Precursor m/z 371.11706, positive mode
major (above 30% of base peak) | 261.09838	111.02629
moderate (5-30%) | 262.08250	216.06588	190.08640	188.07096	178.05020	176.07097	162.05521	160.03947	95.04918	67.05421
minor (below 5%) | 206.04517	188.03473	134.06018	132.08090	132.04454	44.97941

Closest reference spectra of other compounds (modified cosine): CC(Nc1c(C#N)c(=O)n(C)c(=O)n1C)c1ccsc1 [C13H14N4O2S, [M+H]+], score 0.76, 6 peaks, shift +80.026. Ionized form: [M+H]+. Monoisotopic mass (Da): 370.1100. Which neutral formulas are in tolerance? C18H18N4O3S (-0.5 ppm), C15H19FN4O4S (-3.6 ppm), C16H23N2O4PS (-4.9 ppm); 61 CHNOPSFCl formulas within 5 ppm. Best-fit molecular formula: C18H18N4O3S. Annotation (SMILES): Cc1c(C(=O)NC(C)c2ccsc2)nnn1-c1ccc2c(c1)OCCO2. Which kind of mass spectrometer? Orbitrap ID-X. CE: merged NCE 15/20/60.
